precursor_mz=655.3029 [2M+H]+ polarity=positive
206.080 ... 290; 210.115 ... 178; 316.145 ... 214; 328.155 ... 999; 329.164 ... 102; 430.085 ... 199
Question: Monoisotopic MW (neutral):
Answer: 327.1471
Question: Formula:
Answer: C19H21NO4
Question: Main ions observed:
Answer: 328.155 C19H22NO4+, 206.080 C11H12NO3+
Question: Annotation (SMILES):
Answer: CCN(C(=O)c1ccc(OCC(=O)O)cc1)c1cc(C)cc(C)c1
Question: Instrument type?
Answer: Bruker timsTOF Pro 2
Question: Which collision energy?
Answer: 40 eV
Question: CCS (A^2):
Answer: 245.1
